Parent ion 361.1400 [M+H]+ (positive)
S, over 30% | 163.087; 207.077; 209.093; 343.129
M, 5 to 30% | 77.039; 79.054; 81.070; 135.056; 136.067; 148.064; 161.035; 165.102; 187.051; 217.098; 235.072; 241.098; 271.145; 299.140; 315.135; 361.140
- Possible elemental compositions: C12H26Cl2N4O4 (-1.1 ppm), C18H20N2O6 (+1.6 ppm), C13H27Cl2FN4S (+2.7 ppm), C13H26F2N2O3S2 (-7.1 ppm); 96 CHNOPSFCl formulas within 10 ppm
- What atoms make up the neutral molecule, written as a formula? C18H20N2O6
- Tentative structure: COc1cc(NC(=O)C2CC=CCC2C(=O)O)ccc1N1CCOC1=O
- Instrument: Bruker timsTOF Pro 2
- Which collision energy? stepped 20/40/60 eV
- CCS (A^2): 189.5
